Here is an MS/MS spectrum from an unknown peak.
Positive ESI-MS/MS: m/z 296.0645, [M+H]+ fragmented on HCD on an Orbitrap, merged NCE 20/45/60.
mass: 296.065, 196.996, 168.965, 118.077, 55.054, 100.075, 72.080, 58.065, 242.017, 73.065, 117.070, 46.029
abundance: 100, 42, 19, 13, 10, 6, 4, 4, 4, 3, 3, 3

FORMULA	C14H18BrNO
SMILES	CC1(C)COC(C(C)(C)c2ccc(Br)cc2)=N1
